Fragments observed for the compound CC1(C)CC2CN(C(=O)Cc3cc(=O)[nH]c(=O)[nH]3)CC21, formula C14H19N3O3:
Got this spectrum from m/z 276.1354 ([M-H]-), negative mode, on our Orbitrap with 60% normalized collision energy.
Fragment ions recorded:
MAJOR (30-100%): 41.998 [CNO-]; 65.003 [C4HO-]; 108.009 [C5H2NO2-]; 151.014 [C6H3N2O3-]
MODERATE (5-30%): 64.019 [C4H2N-]; 65.998
